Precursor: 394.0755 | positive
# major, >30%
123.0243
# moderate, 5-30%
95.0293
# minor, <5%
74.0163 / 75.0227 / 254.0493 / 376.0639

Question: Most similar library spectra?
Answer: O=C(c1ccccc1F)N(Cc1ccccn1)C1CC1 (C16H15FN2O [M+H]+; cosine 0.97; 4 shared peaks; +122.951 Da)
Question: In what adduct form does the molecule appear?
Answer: [M+H]+
Question: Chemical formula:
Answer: C21H13ClFN3O2
Question: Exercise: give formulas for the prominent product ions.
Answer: 123.0243 C7H4FO+, 95.0293 C6H4F+
Question: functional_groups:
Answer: amide; benzene ring; aryl fluoride; aryl chloride
Question: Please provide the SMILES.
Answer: O=C(Nc1ccc(Cl)cc1-c1nc2ccccc2nc1O)c1ccccc1F
Question: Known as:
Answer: N-[4-chloro-2-(3-hydroxyquinoxalin-2-yl)phenyl]-2-fluorobenzamide
Question: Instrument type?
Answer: Bruker timsTOF Pro 2
Question: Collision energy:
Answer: 40 eV
Question: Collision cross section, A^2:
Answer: 190.3
